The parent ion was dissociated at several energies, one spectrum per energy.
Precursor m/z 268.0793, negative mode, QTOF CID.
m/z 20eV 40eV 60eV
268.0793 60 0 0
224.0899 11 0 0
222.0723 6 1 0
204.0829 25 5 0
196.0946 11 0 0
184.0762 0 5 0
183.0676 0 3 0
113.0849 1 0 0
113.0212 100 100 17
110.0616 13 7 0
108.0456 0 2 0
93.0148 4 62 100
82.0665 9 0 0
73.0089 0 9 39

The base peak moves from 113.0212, C6H3F2-, at the lowest energy to 93.0148, C6H2F-, at the highest.
adduct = [M-H]-
fragments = 224.0899 C12H12F2NO-, 204.0829 C12H11FNO-, 196.0946 C11H12F2N-, 113.0212 C6H3F2-, 110.0616 C6H8NO-, 93.0148 C6H2F-, 73.0089 C6H-
formula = C13H13F2NO3
smiles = O=C(O)C1CCCCN1C(=O)c1cc(F)cc(F)c1
name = 1-(3,5-difluorobenzoyl)piperidine-2-carboxylic acid
